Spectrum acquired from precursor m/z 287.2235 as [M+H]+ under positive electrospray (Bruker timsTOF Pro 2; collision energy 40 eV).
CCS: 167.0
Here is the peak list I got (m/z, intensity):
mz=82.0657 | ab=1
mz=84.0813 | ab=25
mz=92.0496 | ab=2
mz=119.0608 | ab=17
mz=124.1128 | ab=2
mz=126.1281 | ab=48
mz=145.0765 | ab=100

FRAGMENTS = 145.0765 C9H9N2+; 126.1281 C8H16N+; 119.0608 C7H7N2+; 84.0813 C5H10N+
FORMULA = C17H26N4
SMILES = C(C)(C)N1CCC(NCc2cn3cccc(C)c3n2)CC1
